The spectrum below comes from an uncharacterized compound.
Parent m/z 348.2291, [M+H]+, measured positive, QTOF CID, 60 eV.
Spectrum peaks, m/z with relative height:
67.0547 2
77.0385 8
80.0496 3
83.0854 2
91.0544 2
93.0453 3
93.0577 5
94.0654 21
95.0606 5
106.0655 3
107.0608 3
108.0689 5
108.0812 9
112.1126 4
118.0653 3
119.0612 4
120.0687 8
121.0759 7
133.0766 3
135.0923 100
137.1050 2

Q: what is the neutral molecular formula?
C19H29N3O3
Candidate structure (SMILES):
CCOC(=O)C1(C(C)C)CCN(C(=O)C2CCCc3nn(C)cc32)C1
